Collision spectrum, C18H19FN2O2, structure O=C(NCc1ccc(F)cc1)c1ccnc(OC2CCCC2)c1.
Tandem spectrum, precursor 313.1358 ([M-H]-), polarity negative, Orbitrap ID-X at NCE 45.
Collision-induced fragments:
INTENSE (above 30% of base peak): m/z 94.0292 [C5H4NO-]
MODERATE (5-30%): m/z 41.9980 [CNO-],93.0213 [C5H3NO-],96.0084,120.0247,150.0352,245.0721
FAINT (below 5%): m/z 313.1347 [C18H18FN2O2-]
